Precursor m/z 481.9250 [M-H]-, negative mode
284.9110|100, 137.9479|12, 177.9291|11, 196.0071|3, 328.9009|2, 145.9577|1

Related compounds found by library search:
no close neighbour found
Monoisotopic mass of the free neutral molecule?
482.9340
What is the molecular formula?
C18H11Cl2N3O3S3
Molecular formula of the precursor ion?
C18H10Cl2N3O3S3-
Identify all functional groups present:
amide, sulfone, nitrile, benzene ring, pyridine, thiophene, aryl chloride
Canonical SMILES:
CS(=O)(=O)c1ccc(NC(=O)c2cc(C#N)c(Sc3c(Cl)cncc3Cl)s2)cc1
Instrument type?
Orbitrap ID-X
CE:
NCE 30%
